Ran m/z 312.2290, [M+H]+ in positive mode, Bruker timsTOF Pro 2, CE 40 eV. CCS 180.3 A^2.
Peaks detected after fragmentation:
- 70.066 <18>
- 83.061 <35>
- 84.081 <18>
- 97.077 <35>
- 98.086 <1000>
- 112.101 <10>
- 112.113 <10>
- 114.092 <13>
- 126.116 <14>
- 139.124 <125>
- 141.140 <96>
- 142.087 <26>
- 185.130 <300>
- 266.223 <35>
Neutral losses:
CH2O2 (formic acid (or H2O + CO)) to 266.223
Deduce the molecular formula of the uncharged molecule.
C16H29N3O3
Write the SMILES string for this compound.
CCC(C(=O)O)N1CCN(CC(=O)N2CCCCCC2)CC1
Any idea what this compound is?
2-{4-[2-(azepan-1-yl)-2-oxoethyl]piperazin-1-yl}butanoic acid
